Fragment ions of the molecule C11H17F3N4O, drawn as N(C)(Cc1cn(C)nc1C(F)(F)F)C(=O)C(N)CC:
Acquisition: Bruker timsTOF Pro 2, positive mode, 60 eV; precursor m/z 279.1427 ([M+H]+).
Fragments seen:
<mz>163.048 110.022 68.995 134.022 113.051 116.031 89.020 93.045 122.022 96.006 102.016 95.030</mz>
<intensity>100 17 15 14 7 5 4 3 3 3 2 2</intensity>
CCS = 158.6
